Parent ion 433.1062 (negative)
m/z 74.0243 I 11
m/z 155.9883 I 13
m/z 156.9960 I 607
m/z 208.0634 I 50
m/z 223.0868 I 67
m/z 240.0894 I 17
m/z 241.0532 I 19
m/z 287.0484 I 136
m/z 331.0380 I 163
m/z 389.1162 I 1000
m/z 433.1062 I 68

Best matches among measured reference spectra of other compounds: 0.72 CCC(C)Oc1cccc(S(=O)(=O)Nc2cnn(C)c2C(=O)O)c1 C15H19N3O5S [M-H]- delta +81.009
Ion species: [M-H]-
If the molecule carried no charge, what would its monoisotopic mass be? 434.1148
Neutral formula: C20H22N2O7S
Assign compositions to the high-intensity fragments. 389.1162 C19H21N2O5S-; 331.0380 C15H11N2O5S-; 156.9960 C6H5O3S-
State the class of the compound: Benzoic acids and derivatives
Does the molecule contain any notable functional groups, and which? carboxylic acid; ester; amide; aniline nitrogen; sulfonamide; benzene ring
Structure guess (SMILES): O=S(=O)(Nc1ccccc1C(=O)NCC(=O)O)c1ccc(OC(=O)C(C)(C)C)cc1
Name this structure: Sivelestat
Instrument: Orbitrap ID-X
Which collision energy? NCE 30
